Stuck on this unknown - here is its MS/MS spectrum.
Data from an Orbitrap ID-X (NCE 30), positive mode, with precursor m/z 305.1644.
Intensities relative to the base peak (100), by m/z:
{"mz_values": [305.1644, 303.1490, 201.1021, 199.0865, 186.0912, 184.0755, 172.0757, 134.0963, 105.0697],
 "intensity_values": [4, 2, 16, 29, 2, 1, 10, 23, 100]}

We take [M+H]+, so the intact neutral weighs 305.1644 - 1.0073 = 304.1571 Da.
For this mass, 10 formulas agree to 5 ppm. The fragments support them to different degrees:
C10H18F2N8O -0.1 ppm, 100%
C20H20N2O -1.4 ppm, 100%
C12H22ClFN6 -2.4 ppm, 100%
Rather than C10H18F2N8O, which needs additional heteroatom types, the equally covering C20H20N2O is selected (-1.4 ppm, RDBE 12).
Major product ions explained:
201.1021 C12H13N2O+, loss of C8H8
199.0865 C12H11N2O+, loss of C8H10
172.0757 C11H10NO+, loss of C9H11N
134.0963 C9H12N+, loss of C11H9NO
105.0697 C8H9+, loss of C12H12N2O
Substructures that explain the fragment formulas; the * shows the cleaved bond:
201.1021 *N1CCc2[nH]c3ccccc3c(=O)c2C1
199.0865 *N1CCc2[nH]c3ccccc3c(=O)c2C1
105.0697 *Cc1ccc(C)cc1
Result: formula C20H20N2O, SMILES Cc1ccc(CN2CCc3[nH]c4ccccc4c(=O)c3C2)cc1
